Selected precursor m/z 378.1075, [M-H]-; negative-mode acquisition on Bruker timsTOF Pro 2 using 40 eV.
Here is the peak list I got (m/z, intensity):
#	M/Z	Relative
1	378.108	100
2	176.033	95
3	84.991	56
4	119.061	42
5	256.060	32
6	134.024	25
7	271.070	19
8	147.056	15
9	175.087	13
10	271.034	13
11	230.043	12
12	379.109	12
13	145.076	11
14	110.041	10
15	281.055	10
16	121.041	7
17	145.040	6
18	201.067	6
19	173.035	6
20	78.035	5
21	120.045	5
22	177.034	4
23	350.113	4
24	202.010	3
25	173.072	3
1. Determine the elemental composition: C18H16F3N3O3
2. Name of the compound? (2S)-1-(pyridine-2-carbonyl)-N-[4-(trifluoromethoxy)phenyl]pyrrolidine-2-carboxamide
3. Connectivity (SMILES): O=C(Nc1ccc(OC(F)(F)F)cc1)C1CCCN1C(=O)c1ccccn1
